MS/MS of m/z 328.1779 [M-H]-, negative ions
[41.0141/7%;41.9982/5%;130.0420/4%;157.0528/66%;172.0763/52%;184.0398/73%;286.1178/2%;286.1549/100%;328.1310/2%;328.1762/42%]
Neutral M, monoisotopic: 329.1852. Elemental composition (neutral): C17H23N5O2. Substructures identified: amide; methoxy; primary amine; guanidine; benzene ring. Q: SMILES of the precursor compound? COc1cc(NC(=O)C(N)CCCN=C(N)N)cc2ccccc12. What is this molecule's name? H-Arg-4MbetaNA. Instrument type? Orbitrap ID-X. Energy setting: NCE 20/30/60 merged.
